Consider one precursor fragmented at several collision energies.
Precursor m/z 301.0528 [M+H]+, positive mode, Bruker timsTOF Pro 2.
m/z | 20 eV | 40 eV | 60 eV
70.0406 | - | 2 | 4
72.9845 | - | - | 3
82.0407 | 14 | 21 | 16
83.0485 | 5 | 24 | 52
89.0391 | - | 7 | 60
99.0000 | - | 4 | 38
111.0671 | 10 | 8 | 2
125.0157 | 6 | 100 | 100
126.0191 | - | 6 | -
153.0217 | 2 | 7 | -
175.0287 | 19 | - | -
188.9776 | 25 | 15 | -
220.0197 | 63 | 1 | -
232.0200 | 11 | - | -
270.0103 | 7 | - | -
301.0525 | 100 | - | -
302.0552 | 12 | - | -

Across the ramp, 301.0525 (C11H14ClN4O2S+) is the base peak at the low end and 125.0157 (C7H6Cl+) at the high end.
FRAGMENTS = 232.0200 C9H11ClNO2S+; 220.0197 C8H11ClNO2S+; 188.9776 C7H6ClO2S+; 175.0287 C4H7N4O2S+; 125.0157 C7H6Cl+; 111.0671 C4H7N4+; 89.0391 C7H5+; 82.0407 C3H4N3+
FORMULA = C11H13ClN4O2S
SMILES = Cc1cccc(S(=O)(=O)N(C)Cc2nnc[nH]2)c1Cl
NAME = 2-chloro-N,3-dimethyl-N-[(4H-1,2,4-triazol-3-yl)methyl]benzene-1-sulfonamide
